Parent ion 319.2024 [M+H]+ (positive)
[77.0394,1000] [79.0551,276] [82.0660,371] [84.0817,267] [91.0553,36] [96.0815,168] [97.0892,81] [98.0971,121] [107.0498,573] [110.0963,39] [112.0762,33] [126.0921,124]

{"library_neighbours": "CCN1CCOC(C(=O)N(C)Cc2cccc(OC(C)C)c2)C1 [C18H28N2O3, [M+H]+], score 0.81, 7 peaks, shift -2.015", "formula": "C18H26N2O3", "groups": "amide, benzene ring, piperidine", "smiles": "CCCC(=O)NCC1CCCN(C(=O)COc2ccccc2)C1", "instrument": "Bruker timsTOF Pro 2", "collision_energy": "60 eV", "ccs": "176.4"}
